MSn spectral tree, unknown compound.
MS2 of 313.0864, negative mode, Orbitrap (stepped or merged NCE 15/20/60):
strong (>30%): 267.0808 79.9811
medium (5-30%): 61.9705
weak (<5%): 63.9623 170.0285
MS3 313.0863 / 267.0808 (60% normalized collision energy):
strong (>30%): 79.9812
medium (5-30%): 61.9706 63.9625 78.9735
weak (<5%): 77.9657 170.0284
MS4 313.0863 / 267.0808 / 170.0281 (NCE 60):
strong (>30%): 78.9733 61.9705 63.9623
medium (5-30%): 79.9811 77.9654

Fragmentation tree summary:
C13H17N2O5S-, minus CH2O2 gives C12H15N2O3S-, minus C5H7NO gives C7H8NO2S-
Precursor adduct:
[M+HCOO]-
Neutral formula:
C12H16N2O3S
Give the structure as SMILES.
Cc1ccc(S(N)(=O)=O)c(C(=O)NCC2CC2)c1
